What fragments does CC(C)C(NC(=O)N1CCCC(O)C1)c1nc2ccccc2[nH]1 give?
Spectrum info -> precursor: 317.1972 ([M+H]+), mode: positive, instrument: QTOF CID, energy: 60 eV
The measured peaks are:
m/z: 92.050 118.053 119.061 131.061 132.068 145.073 157.076 158.084 173.108
INTENSITY: 16 15 24 25 45 12 31 92 100
